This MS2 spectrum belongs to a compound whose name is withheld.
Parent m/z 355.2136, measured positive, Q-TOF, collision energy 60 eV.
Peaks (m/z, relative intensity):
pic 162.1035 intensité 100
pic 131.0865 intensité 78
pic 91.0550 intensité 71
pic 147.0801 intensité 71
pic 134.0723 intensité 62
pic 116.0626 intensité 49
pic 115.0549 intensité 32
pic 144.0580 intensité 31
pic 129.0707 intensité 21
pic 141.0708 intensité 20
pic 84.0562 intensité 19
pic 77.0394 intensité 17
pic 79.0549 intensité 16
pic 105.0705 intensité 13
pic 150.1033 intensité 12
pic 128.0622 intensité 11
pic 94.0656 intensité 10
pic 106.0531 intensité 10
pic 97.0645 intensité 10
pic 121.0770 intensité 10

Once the [M+H]+ adduct is accounted for, M = 355.2136 - 1.0073 = 354.2063 Da.
Taking C20H26N4O2 from the 39 candidates at 10 ppm (+2.1 ppm error, RDBE 10).
Fragments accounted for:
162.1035 C9H12N3+, loss of C11H15NO2
147.0801 C10H11O+, loss of C10H16N4O
134.0723 C7H8N3+, loss of C13H19NO2
131.0865 C10H11+, loss of C10H16N4O2
116.0626 C9H8+, loss of C11H19N4O2
115.0549 C9H7+, loss of C11H20N4O2
91.0550 C7H7+, loss of C13H20N4O2; benzyl/tropylium
Fragment-to-structure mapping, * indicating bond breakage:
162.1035 *CC1CC(c2nnc(C)[nH]2)CC1*
147.0801 *C(=O)CC=Cc1ccc(*)cc1
131.0865 *CC=Cc1ccc(C)cc1
116.0626 *C=Cc1ccc(C)cc1
Annotation: Cc1ccc(C=CCC(=O)NCC2CC(c3nnc(C)[nH]3)CC2O)cc1, C20H26N4O2
Without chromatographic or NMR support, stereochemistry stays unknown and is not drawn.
